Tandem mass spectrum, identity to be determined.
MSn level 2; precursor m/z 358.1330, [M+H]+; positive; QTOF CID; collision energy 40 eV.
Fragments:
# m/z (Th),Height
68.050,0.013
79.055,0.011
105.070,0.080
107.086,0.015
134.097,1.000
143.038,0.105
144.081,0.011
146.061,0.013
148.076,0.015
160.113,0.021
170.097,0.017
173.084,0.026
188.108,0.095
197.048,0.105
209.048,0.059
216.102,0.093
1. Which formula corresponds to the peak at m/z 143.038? C6H8ClN2+
2. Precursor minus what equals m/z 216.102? C6H7ClN2
3. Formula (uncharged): C19H20ClN3O2
4. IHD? 11
5. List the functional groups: amide; lactam; benzene ring; pyridine; aryl chloride
6. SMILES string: Cc1cccc(N2CC(C(=O)N(C)c3ccc(Cl)cn3)CC2=O)c1C
7. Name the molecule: N-(5-chloropyridin-2-yl)-1-(2,3-dimethylphenyl)-N-methyl-5-oxopyrrolidine-3-carboxamide
